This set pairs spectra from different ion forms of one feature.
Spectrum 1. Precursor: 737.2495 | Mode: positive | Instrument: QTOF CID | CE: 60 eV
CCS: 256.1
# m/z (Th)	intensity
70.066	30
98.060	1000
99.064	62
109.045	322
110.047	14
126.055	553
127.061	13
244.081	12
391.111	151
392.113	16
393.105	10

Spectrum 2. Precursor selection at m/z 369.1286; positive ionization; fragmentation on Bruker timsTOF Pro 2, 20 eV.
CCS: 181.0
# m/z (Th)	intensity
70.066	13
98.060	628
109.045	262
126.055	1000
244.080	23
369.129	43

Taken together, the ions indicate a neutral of 368.1211 from 737.2495 as [2M+H]+; 368.1213 from 369.1286 as [M+H]+.
Question: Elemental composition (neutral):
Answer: C17H21FN2O4S
Question: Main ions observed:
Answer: from the [2M+H]+ precursor, 126.055 C6H8NO2+; 109.045 C7H6F+; 98.060 C5H8NO+; 70.066 C4H8N+
Question: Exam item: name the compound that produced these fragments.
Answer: N-(1,1-dioxo-1lambda6-thiolan-3-yl)-N-[(2-fluorophenyl)methyl]-2-(2-oxopyrrolidin-1-yl)acetamide
Question: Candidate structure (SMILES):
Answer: O=C1CCCN1CC(=O)N(Cc1ccccc1F)C1CCS(=O)(=O)C1
